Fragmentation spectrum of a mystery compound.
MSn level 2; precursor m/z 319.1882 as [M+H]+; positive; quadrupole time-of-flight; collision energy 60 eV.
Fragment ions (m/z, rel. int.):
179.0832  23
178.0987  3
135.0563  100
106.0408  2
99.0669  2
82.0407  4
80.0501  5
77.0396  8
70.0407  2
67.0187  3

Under [M+H]+, neutral M equals 319.1882 - 1.0073 = 318.1809 Da.
Within 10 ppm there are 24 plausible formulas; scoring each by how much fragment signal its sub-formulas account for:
C15H22N6O2 +1.6 ppm, 100%
C12H23FN6O3 -2.0 ppm, 100%
C13H27N4O3P -3.6 ppm, 100%
Tied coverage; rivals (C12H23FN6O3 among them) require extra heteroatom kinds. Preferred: C15H22N6O2, +1.6 ppm, RDBE 8.
Consistent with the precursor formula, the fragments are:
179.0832 C9H11N2O2+, loss of C6H12N4
135.0563 C7H7N2O+, loss of C8H16N4O
82.0407 C3H4N3+, loss of C12H19N3O2
The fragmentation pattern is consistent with c1nnc(CNC(=O)c2n[nH]c3c2CC(C)OC3C)n1C(C)C, formula C15H22N6O2.
